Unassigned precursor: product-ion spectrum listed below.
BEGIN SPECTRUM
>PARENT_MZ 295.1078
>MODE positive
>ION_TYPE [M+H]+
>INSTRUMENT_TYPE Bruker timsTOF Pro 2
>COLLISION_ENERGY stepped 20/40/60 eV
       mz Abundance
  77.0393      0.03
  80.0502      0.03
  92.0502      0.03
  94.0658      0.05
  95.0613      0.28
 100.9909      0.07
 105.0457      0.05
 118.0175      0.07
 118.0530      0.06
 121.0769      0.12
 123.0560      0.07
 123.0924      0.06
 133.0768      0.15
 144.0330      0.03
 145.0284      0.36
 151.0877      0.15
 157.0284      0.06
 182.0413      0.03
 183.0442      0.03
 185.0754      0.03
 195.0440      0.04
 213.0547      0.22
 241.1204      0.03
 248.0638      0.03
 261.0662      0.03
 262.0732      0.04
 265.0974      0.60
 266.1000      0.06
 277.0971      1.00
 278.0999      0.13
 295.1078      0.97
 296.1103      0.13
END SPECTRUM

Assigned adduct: [M+H]+. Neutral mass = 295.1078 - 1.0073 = 294.1005 Da.
39 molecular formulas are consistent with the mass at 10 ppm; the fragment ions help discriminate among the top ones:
C8H16FN6O3P -0.1 ppm, 90%
C12H15ClN6O +3.2 ppm, 88%
C11H15N6O2P +3.8 ppm, 89%
C10H11FN8O2 +5.5 ppm, 89%
The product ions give C12H15ClN6O and C8H16FN6O3P the same support; formula: C12H15ClN6O (+3.2 ppm, RDBE 8).
With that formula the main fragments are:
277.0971 C12H14ClN6+, loss of water (H2O)
265.0974 C11H14ClN6+, loss of formaldehyde (CH2O)
213.0547 C8H10ClN4O+, loss of C4H6N2
145.0284 C4H6ClN4+, loss of C8H10N2O
133.0768 C8H9N2+, loss of C4H7ClN4O
121.0769 C7H9N2+, loss of C5H7ClN4O
95.0613 C5H7N2+, loss of C7H9ClN4O
Matched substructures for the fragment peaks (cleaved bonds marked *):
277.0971 *CCC(Nc1ncnc(N)c1Cl)C(*)c1cnn(C)c1
265.0974 *CC(Nc1ncnc(N)c1Cl)C(*)c1cnn(C)c1
213.0547 *C1OCCC1Nc1ncnc(N)c1Cl
145.0284 *Nc1ncnc(N)c1Cl
The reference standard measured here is 5-chloro-N4-[(2R,3S)-2-(1-methyl-1H-pyrazol-4-yl)oxolan-3-yl]pyrimidine-4,6-diamine, C12H15ClN6O, Cn1cc(C2OCCC2Nc2ncnc(N)c2Cl)cn1.
